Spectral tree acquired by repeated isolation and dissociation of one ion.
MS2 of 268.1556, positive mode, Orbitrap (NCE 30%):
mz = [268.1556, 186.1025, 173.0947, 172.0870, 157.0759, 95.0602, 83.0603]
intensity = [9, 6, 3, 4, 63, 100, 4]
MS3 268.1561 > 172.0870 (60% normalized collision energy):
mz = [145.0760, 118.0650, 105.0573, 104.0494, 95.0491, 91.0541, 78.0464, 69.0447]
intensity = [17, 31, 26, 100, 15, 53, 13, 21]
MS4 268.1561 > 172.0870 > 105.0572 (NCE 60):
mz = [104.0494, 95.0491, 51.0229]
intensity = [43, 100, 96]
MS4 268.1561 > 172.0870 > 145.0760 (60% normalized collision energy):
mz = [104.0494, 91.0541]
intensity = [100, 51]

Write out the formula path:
C15H18N5+ -(C5H8N2)-> C10H10N3+ -(C3H3N2)-> C7H7N+
C15H18N5+ -(C5H8N2)-> C10H10N3+ -(CHN)-> C9H9N2+
Identify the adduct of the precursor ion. [M+H]+. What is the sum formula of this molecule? C15H17N5. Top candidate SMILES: n1(C)ccnc1CNCc1ccc(-n2ccnc2)cc1.
